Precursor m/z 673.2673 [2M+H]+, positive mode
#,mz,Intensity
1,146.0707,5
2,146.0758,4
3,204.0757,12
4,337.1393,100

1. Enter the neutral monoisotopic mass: 336.1310
2. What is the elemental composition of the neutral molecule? C15H15F3N6
3. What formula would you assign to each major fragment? 204.0757 C8H9F3N3+, 146.0707 C8H8N3+
4. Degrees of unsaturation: 10
5. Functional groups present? nitrile, pyridine, trifluoromethyl
6. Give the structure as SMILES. CN(Cc1nnc2n1CCCC2C(F)(F)F)c1ccc(C#N)cn1
7. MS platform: Bruker timsTOF Pro 2
8. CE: stepped 20/40/60 eV
9. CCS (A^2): 285.0
